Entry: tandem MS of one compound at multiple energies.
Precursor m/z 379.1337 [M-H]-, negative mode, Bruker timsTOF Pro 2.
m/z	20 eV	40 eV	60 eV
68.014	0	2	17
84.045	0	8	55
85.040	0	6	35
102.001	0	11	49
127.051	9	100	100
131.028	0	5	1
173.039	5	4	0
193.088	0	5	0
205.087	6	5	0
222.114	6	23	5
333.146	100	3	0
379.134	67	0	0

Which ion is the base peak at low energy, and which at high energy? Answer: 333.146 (C17H21N2O5-) and 127.051 (C5H7N2O2-), respectively.
Major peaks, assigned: 333.146 C17H21N2O5-, 222.114 C12H16NO3-, 127.051 C5H7N2O2-, 102.001 C3H4NOS-, 85.040 C3H5N2O-, 84.045 C4H6NO-, 68.014 C3H2NO-. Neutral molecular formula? C18H24N2O5S. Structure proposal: CCOc1ccc(CC(CNC(=O)C2CSCN2C(C)=O)C(=O)O)cc1.
